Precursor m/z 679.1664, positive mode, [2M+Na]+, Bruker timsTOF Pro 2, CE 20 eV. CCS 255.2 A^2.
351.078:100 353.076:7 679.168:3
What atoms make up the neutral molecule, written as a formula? C17H16N2O3S.
